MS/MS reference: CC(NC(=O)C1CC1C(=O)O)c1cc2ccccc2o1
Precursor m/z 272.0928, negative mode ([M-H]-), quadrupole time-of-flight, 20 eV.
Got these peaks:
- +++, > 30 %: 228.1027 [C14H14NO2-], 272.0925 [C15H14NO4-]
- ++, 5–30 %: 117.0348 [C8H5O-], 119.0510 [C8H7O-], 160.0766 [C10H10NO-]
- +, ≤ 5 %: 110.0612 [C6H8NO-]
CCS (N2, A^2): 168.0
